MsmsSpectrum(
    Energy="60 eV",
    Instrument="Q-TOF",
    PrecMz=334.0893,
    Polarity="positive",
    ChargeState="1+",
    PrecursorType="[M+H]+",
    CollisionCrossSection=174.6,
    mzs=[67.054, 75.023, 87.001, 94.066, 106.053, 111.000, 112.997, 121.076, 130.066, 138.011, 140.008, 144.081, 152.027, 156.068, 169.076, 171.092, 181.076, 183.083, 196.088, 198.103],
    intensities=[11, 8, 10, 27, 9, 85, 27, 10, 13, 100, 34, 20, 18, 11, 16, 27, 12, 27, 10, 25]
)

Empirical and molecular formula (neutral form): C15H16ClN5S. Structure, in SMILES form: C(Nc1cnn(-c2ccccc2Cl)c1C(C)C)c1nncs1.
